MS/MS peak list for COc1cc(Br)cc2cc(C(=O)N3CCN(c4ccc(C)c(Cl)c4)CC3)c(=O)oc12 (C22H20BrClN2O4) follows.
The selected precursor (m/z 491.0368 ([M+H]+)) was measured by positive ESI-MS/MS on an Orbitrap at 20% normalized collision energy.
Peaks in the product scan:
abundant (>30%):
491.0368
less abundant (5-30%):
298.9551, 323.9866, 209.0838
low abundance (<5%):
235.0630
